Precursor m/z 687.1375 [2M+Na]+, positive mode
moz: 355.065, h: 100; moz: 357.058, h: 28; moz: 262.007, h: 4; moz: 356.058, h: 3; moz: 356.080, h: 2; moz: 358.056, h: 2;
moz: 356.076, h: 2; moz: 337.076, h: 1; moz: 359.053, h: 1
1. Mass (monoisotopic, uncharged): 332.0750
2. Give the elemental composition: C17H17ClN2OS
3. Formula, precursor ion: C34H34Cl2N4NaO2S2+
4. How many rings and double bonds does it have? 10
5. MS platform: Bruker timsTOF Pro 2
6. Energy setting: 40 eV
7. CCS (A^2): 245.5
